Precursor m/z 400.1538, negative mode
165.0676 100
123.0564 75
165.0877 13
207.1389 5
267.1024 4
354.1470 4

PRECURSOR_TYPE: [M+Cl]-. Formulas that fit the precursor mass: C20H23N5O2 (-2.1 ppm), C18H22F3N5 (+4.6 ppm), C15H29FN3O4P (-9.8 ppm); 40 CHNOPSFCl formulas within 10 ppm. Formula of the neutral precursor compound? C20H23N5O2. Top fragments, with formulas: 165.0676 C8H9N2O2-, 123.0564 C6H7N2O-. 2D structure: CC(=O)NCc1cc(OC2CCN(Cc3cccc4cn[nH]c34)C2)ccn1. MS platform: Bruker timsTOF Pro 2. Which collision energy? 40 eV. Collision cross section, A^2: 196.3.
